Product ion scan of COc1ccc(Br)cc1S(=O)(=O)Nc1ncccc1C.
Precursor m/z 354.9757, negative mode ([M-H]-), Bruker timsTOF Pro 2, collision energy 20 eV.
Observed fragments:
78.918 ... 10 Br-
275.990 ... 52
291.013 ... 100
322.948 ... 39 C12H8BrN2O2S-
354.980 ... 20
Ion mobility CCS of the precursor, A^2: 166.8
